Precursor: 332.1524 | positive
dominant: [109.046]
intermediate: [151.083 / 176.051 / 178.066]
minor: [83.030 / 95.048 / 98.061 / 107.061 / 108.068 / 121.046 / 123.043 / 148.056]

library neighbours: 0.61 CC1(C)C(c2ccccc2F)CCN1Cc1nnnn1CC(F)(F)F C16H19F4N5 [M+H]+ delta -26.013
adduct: [M+H]+
formula: C16H18FN5O2
precursor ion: C16H19FN5O2+
fragments: 109.046 C7H6F+, 98.061 C5H8NO+
rdbe: 10
smiles: O=C(c1cn(Cc2cccc(F)c2)nn1)N1CCOC2CNCC21
instrument: Bruker timsTOF Pro 2
collision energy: 40 eV
ccs: 184.9
